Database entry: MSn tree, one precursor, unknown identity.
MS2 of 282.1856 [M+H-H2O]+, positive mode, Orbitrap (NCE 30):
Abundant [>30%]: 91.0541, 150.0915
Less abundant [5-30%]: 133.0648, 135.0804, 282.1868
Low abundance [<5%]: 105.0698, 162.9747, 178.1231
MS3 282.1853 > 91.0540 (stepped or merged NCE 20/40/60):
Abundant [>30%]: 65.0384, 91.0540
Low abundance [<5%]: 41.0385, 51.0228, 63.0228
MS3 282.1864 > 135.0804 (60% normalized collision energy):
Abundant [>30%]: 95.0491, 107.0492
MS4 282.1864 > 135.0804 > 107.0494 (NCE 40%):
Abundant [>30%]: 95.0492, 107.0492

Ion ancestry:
C19H24NO+ -(C12H17NO)-> C7H7+
C19H24NO+ -(C10H13N)-> C9H11O+ -(C2H4)-> C7H7O+
Q: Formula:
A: C19H25NO2
Q: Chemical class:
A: Phenylpropanes
Q: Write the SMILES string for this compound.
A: CC(CCc1ccccc1)NC(C)C(O)c1ccc(O)cc1
Q: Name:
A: Lopac-N-153
